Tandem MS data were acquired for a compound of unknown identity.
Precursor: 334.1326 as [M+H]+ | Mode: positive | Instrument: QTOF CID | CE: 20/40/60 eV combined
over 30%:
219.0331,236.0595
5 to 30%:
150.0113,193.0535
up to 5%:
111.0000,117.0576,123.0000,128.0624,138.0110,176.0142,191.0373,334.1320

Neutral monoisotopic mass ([M+H]+): 334.1326 - 1.0073 = 333.1253 Da
Formula: C17H20ClN3O2, +2.8 ppm, RDBE 9 (one of 57 candidates at 10 ppm).
Here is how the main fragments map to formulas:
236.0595 C11H11ClN3O+, loss of C6H10O
219.0331 C11H8ClN2O+, loss of C6H13NO
193.0535 C10H10ClN2+, loss of C7H11NO2
Suggested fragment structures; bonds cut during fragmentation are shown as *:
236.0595 *NC(=O)c1cn(-c2ccc(Cl)cc2)nc1C
219.0331 *C(=O)c1cn(-c2ccc(Cl)cc2)nc1C
193.0535 *c1cn(-c2ccc(Cl)cc2)nc1C
Output: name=1-(4-chlorophenyl)-3-methyl-N-(4-methyloxan-4-yl)-1H-pyrazole-4-carboxamide; formula=C17H20ClN3O2; smiles=Cc1nn(-c2ccc(Cl)cc2)cc1C(=O)NC1(C)CCOCC1
